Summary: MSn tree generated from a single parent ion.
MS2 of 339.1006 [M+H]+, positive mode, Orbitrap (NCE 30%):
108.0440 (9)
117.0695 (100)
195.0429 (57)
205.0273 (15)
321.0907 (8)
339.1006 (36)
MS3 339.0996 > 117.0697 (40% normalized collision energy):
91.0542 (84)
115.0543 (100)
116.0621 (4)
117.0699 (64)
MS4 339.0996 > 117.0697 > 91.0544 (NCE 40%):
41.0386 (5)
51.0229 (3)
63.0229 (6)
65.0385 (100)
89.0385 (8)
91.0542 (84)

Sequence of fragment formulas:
C18H16ClN4O+ -(C9H7ClN4O)-> C9H9+ -(C2H2)-> C7H7+
formula	C18H15ClN4O
smiles	O=C(Nc1ccn(-c2ncccc2Cl)n1)C1CCc2ccccc21
